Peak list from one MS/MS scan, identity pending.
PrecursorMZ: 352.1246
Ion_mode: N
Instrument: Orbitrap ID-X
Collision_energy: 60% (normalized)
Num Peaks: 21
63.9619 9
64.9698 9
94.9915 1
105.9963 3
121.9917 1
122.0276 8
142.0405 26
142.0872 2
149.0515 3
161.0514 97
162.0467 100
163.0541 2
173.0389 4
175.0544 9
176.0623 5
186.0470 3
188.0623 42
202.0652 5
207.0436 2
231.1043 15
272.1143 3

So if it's [M-H]-, the molecule itself is 352.1246 + 1.0073 = 353.1319 Da.
5 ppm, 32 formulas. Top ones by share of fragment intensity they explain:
C15H20FN5O2S -0.8 ppm, 99%
C16H24N3O2PS -2.3 ppm, 99%
C10H23N7O3S2 +4.2 ppm, 99%
Equal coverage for C15H20FN5O2S and C10H23N7O3S2 in the MS/MS; the formula we report is C15H20FN5O2S (-0.8 ppm, RDBE 8).
Candidate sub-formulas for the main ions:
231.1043 C12H12FN4-, loss of C3H7NO2S
175.0544 C6H11N2O2S-, loss of C9H8FN3
173.0389 C6H9N2O2S-, loss of C9H10FN3
122.0276 C3H8NO2S-, loss of C12H11FN4
64.9698 HO2S-, loss of C15H18FN5
63.9619 O2S-, loss of C15H19FN5
Hence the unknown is Fc1cccc2c(N3CCN(S(=O)(=O)NC(C)C)CC3)ncnc12, corresponding to C15H20FN5O2S.
